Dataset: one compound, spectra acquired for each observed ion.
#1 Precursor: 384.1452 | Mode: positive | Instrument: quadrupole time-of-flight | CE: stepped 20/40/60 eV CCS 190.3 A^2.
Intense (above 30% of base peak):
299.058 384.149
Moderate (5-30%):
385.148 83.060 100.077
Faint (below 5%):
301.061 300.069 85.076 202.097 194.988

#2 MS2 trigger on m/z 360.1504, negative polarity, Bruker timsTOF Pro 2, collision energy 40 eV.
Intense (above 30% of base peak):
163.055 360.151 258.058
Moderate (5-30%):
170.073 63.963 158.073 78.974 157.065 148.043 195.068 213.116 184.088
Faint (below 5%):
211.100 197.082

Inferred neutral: 361.1560 from 384.1452 as [M+Na]+, 361.1577 from 360.1504 as [M-H]-
Neutral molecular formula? C17H23N5O2S. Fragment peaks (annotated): from the [M-H]- precursor, 170.073 C10H8N3-; 163.055 C5H11N2O2S-; 158.073 C9H8N3-; 78.974 HNO2S-; 63.963 O2S-. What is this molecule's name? N-{3-phenyl-5H,6H,7H,8H-[1,2,4]triazolo[4,3-a]pyridin-6-yl}piperidine-1-sulfonamide. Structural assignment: O=S(=O)(NC1CCc2nnc(-c3ccccc3)n2C1)N1CCCCC1.
